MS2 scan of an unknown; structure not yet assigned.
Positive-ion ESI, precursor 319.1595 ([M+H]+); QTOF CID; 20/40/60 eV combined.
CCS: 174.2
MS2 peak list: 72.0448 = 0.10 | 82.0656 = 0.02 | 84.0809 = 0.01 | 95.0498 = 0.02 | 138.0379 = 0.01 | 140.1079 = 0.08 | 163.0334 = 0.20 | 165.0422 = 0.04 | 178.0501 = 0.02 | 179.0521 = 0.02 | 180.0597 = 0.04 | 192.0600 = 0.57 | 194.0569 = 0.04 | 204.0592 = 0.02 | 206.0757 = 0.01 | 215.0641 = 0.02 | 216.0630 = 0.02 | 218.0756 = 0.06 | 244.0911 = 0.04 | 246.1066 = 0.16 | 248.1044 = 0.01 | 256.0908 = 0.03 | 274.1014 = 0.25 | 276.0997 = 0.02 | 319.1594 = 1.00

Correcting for [M+H]+, the parent compound comes out at 319.1595 - 1.0073 = 318.1522 Da.
Mass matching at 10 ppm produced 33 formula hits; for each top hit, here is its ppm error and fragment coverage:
C16H22N4OS +2.5 ppm, 93%
C15H24ClFN2O2 +3.7 ppm, 92%
C14H24FN2O3P +4.3 ppm, 93%
C13H20F2N4O3 +5.9 ppm, 93%
Fragment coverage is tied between C16H22N4OS and C13H20F2N4O3; the assignment is C16H22N4OS (+2.5 ppm, RDBE 8).
Major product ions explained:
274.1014 C14H16N3OS+, loss of dimethylamine or ethylamine (C2H7N)
246.1066 C13H16N3S+, loss of C3H7NO
218.0756 C11H12N3S+, loss of C5H11NO
192.0600 C9H10N3S+, loss of C7H13NO
163.0334 C8H7N2S+, loss of C8H16N2O
140.1079 C8H14NO+, loss of C8H9N3S
72.0448 C3H6NO+, loss of C13H17N3S
Substructures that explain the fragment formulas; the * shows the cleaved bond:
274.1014 *C(=O)C1CCN(c2ncnc3sc(C)c(C)c23)CC1
246.1066 *C1CCN(c2ncnc3sc(C)c(C)c23)CC1
163.0334 *c1ncnc2sc(C)c(C)c12
140.1079 *CCC(CC*)C(=O)N(C)C
Annotation: Cc1sc2ncnc(N3CCC(C(=O)N(C)C)CC3)c2c1C, C16H22N4OS
